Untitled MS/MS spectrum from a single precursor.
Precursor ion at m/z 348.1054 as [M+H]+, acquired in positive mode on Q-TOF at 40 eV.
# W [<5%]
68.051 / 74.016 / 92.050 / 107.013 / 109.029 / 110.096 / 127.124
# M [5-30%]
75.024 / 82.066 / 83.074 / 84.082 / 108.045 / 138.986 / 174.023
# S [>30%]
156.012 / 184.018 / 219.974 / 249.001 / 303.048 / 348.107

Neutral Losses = C2H7N (dimethylamine or ethylamine) to 303.048
Formula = C13H21N3O4S2
Smiles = CN(C)CC1CCN(S(=O)(=O)c2ccc(S(N)(=O)=O)cc2)C1
